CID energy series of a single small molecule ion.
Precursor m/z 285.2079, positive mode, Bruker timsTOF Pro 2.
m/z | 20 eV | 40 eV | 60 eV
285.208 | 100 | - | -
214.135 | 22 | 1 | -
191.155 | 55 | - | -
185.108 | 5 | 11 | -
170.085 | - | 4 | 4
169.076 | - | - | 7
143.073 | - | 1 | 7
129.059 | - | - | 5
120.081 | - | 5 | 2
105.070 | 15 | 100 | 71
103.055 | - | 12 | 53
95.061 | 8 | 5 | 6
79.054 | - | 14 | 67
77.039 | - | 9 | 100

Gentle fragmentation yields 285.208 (C17H25N4+) as the main ion, while stronger fragmentation makes 77.039 (C6H5+) the main ion.
1. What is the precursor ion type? [M+H]+
2. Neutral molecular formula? C17H24N4
3. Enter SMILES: Cc1n[nH]cc1CNCc1cccc(CN2CCCC2)c1
